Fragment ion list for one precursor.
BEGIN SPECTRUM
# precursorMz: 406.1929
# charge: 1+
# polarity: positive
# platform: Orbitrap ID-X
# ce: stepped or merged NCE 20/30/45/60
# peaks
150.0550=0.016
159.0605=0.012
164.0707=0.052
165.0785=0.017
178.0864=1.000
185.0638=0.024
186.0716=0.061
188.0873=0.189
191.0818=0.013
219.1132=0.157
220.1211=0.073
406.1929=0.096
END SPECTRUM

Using [M+H]+, the arithmetic 406.1929 - 1.0073 gives 405.1856 Da for M.
Taking C24H24FN3O2 from the 53 candidates at 5 ppm (+0.9 ppm error, RDBE 14).
Sub-formulas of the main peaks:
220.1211 C12H16N2O2+, loss of C12H9FN
219.1132 C12H15N2O2+, loss of C12H10FN
188.0873 C12H11FN+, loss of C12H14N2O2
186.0716 C12H9FN+, loss of C12H16N2O2
178.0864 C10H12NO2+, loss of C14H13FN2
Structural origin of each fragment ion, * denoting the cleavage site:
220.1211 *N1CCN(c2cccc3c2OCCO3)CC1
219.1132 *N1CCN(c2cccc3c2OCCO3)CC1
188.0873 *Cc1cncc(-c2ccc(F)cc2)c1
186.0716 *Cc1cncc(-c2ccc(F)cc2)c1
Our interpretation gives Adoprazine (C24H24FN3O2): Fc1ccc(-c2cncc(CN3CCN(c4cccc5c4OCCO5)CC3)c2)cc1
